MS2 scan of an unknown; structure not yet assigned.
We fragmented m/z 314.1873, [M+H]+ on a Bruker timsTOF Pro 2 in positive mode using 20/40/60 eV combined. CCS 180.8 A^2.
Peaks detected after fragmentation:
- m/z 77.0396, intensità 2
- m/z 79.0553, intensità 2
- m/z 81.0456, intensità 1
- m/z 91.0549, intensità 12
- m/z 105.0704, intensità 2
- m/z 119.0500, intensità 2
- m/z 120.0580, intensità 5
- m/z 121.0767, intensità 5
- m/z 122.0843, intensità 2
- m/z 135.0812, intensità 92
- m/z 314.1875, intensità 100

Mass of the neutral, [M+H]+ basis: 314.1873 - 1.0073 = 313.1800 Da
26 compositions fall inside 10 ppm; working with C18H23N3O2 (+3.2 ppm; RDBE 9).
Main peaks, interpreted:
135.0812 C9H11O+, loss of C9H13N3O
121.0767 C7H9N2+, loss of C11H15NO2
120.0580 C6H6N3+, loss of C12H18O2
91.0549 C7H7+, loss of C11H17N3O2; benzyl/tropylium
Possible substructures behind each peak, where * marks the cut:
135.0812 *Cc1ccc(OC)c(C)c1
121.0767 *C1CCc2cncn2C1
91.0549 *c1ccc(*)c(C)c1
Conclusion: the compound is O(C)c1ccc(CN(C)C(=O)C2CCc3cncn3C2)cc1C, formula C18H23N3O2.
